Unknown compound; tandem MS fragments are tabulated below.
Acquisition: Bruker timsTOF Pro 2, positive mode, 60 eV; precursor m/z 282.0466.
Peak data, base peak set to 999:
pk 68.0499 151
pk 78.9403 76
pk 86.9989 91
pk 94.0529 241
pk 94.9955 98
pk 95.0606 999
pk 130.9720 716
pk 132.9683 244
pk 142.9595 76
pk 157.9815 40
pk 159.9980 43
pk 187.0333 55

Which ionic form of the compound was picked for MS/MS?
[M+H]+
Neutral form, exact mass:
281.0390
What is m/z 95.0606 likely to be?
C5H7N2+
Proposed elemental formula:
C12H12ClN3OS
What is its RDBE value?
8
Q: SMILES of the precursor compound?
Cc1cnc(C(=O)N(C)Cc2ccc(Cl)s2)cn1
